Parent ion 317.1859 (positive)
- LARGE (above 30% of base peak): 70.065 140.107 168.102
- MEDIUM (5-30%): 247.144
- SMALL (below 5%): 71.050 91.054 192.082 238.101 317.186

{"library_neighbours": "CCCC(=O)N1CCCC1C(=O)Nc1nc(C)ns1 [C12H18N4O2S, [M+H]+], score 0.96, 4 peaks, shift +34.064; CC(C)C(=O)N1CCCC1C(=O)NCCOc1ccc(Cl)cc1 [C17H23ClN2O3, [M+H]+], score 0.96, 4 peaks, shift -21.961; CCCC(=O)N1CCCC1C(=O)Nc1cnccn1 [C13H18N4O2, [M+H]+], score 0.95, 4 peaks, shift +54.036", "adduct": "[M+H]+", "neutral_mass": "316.1787", "formula": "C18H24N2O3", "fragments": "247.144 C14H19N2O2+, 168.102 C9H14NO2+, 140.107 C8H14NO+, 70.065 C4H8N+", "smiles": "O=C(NC1COc2ccccc2C1)C1CCCN1C(=O)CCC", "instrument": "Orbitrap ID-X", "collision_energy": "NCE 20"}
